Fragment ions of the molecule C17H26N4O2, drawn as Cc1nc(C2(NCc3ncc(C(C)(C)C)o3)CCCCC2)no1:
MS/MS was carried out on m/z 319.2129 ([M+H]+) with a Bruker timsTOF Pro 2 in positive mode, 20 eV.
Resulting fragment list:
mz 96.0810 intensity 3; mz 123.0921 intensity 4; mz 138.0917 intensity 15; mz 155.1183 intensity 8; mz 165.1026 intensity 2; mz 194.1294 intensity 2; mz 235.1811 intensity 100; mz 319.2133 intensity 11
